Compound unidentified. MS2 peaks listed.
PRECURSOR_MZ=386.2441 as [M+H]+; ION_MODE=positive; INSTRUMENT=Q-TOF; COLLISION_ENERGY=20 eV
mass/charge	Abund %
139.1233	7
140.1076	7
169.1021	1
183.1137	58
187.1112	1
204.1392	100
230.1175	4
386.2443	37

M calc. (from [M+H]+): 386.2441 - 1.0073 = 385.2368 Da
Exam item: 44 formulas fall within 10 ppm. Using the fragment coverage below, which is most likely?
C22H31N3O3 +0.7 ppm, 100%
C15H31N9OS -1.0 ppm, 99%
C17H32ClN7O +3.0 ppm, 99%
Top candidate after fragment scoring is C22H31N3O3 at +0.7 ppm with RDBE 9.
Key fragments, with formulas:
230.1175 C14H16NO2+, loss of C8H16N2O
204.1392 C13H18NO+, loss of C9H14N2O2
183.1137 C9H15N2O2+, loss of C13H17NO
140.1076 C8H14NO+, loss of C14H18N2O2
139.1233 C8H15N2+, loss of C14H17NO3
Candidate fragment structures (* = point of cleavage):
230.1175 *C(=O)N1CC(c2ccccc2)C2COCCC21
204.1392 *N1CC(c2ccccc2)C2COCCC21
183.1137 *C(=O)NC1CCC(C(=O)NC)CC1
140.1076 *C1CCC(C(=O)NC)CC1
Answer: N-[4-(methylcarbamoyl)cyclohexyl]-3-phenyl-octahydropyrano[4,3-b]pyrrole-1-carboxamide; C22H31N3O3; CNC(=O)C1CCC(NC(=O)N2CC(c3ccccc3)C3COCCC32)CC1
